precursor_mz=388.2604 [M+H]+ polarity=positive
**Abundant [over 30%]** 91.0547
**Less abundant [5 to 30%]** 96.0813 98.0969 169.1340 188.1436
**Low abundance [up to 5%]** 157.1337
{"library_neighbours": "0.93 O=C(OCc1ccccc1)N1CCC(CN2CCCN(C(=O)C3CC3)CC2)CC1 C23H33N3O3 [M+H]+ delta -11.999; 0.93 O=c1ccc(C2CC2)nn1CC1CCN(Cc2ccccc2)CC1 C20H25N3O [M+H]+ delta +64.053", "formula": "C22H33N3O3", "fragments": "188.1436 C13H18N+; 98.0969 C6H12N+; 91.0547 C7H7+", "smiles": "C(C1CCN(C(=O)OCc2ccccc2)CC1)N1CCC(CNC(C)=O)CC1", "name": "benzyl 4-{[4-(acetamidomethyl)piperidin-1-yl]methyl}piperidine-1-carboxylate", "instrument": "Bruker timsTOF Pro 2", "collision_energy": "40 eV", "ccs": "198.3"}
